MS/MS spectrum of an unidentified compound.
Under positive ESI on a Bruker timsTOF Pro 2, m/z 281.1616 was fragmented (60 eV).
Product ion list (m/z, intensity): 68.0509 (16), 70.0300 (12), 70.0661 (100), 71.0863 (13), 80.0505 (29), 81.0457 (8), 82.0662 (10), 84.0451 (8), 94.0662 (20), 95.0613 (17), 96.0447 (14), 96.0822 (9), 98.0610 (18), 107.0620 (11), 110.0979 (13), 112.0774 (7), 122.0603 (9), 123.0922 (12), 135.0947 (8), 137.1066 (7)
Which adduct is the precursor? [M+H]+
If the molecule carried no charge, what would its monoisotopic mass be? 280.1535
Which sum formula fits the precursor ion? C13H21N4O3+
Which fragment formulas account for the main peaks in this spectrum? 98.0610 C5H8NO+, 96.0447 C5H6NO+, 80.0505 C5H6N+, 70.0661 C4H8N+, 68.0509 C4H6N+
Label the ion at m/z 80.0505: C5H6N+
Name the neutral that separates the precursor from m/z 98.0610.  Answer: C8H13N3O2
What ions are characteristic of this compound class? 70.0661 = pyrrolinium (proline/pyrrolidine immonium)
Molecular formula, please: C13H20N4O3
What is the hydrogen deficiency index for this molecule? 6
Present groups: carboxylic acid; amide; pyrrolidine
Structure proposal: CC(C)CCn1cc(C(=O)N2CCCC2C(=O)O)nn1
